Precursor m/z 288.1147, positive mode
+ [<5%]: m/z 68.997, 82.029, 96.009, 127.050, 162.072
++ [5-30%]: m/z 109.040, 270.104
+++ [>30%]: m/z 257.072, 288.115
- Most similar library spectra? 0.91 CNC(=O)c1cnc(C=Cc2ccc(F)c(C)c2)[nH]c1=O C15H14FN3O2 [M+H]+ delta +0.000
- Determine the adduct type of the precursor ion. [M+H]+
- Neutral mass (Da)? 287.1070
- Formulas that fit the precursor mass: C15H14FN3O2 (+1.5 ppm), C7H21N5O3S2 (-4.0 ppm), C10H15ClFN7 (+4.4 ppm); 31 CHNOPSFCl formulas within 10 ppm
- Suggest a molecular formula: C15H14FN3O2
- Molecular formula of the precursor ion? C15H15FN3O2+
- Major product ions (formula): 270.104 C15H13FN3O+; 257.072 C14H10FN2O2+
- Which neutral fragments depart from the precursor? H2O (water) to 270.104, CH5N (methylamine) to 257.072
- Which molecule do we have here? 2-[2-(2-fluoro-5-methylphenyl)ethenyl]-N-methyl-6-oxo-1,6-dihydropyrimidine-5-carboxamide
- Which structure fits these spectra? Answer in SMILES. CNC(=O)c1cnc(C=Cc2cc(C)ccc2F)[nH]c1=O
- MS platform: Bruker timsTOF Pro 2
- Energy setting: 20 eV
- Collision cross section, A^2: 170.5
